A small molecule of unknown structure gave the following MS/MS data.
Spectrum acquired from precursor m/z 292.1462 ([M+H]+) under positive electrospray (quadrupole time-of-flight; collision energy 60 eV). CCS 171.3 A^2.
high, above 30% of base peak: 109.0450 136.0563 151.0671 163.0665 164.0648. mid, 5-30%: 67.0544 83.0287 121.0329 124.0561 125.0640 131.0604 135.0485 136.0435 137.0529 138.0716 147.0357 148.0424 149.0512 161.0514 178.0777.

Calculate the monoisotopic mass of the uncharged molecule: 291.1383. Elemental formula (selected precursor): C15H19FN3O2+. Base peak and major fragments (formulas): 138.0716 C8H9FN+; 136.0563 C8H7FN+; 109.0450 C7H6F+. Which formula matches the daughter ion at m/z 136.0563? C8H7FN+. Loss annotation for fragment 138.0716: C7H10N2O2. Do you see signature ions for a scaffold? 109.0450 = fluorobenzyl. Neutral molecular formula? C15H18FN3O2. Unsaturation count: 8. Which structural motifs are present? aniline nitrogen, benzene ring, aryl fluoride. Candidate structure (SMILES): Cc1c(F)cccc1NCc1noc(C2CCOCC2)n1. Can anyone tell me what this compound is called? 3-fluoro-2-methyl-N-{[5-(oxan-4-yl)-1,2,4-oxadiazol-3-yl]methyl}aniline.
